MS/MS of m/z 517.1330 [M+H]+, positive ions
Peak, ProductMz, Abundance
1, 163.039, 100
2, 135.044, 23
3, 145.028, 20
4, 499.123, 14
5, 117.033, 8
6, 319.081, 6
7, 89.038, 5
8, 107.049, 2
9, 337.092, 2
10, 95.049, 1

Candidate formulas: C28H22FN2O5P (+1.3 ppm), C31H13FN8 (+1.9 ppm), C25H24O12 (-2.0 ppm), C20H26FN4O7PS (+2.6 ppm), C21H25F5O7S (+3.1 ppm); 286 CHNOPSFCl formulas within 5 ppm
Which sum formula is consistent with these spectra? C25H24O12
Peak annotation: 499.123 C25H23O11+; 319.081 C16H15O7+; 163.039 C9H7O3+; 145.028 C9H5O2+; 135.044 C8H7O2+; 117.033 C8H5O+; 89.038 C7H5+
Marker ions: 163.039 = caffeoyl acylium
Degree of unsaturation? 14
Name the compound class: Organooxygen compounds / Alcohols and polyols
NP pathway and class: Shikimates and Phenylpropanoids / Phenylpropanoids (C6-C3)
Identify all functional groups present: carboxylic acid, ester, phenol, alcohol, benzene ring
Which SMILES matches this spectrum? O=C(C=Cc1ccc(O)c(O)c1)OC1CC(O)(C(=O)O)CC(OC(=O)C=Cc2ccc(O)c(O)c2)C1O
Substance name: Dicaffeoylquinic acid
Occurs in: Ipomoea batatas, Solidago canadensis, Pyrus communis and others
Instrument: Orbitrap ID-X
Energy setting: stepped or merged NCE 15/20/60
